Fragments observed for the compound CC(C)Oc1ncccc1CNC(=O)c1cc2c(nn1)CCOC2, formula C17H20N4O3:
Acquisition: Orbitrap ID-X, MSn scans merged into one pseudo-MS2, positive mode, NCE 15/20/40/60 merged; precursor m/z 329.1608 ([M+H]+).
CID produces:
INTENSE (30-100%): m/z 108.0442	287.1142	180.0767
MODERATE (5-30%): m/z 80.0493	53.0385	181.0608	77.0384	150.0661
FAINT (0-5%): m/z 329.1605	150.0912	107.0603	96.0442
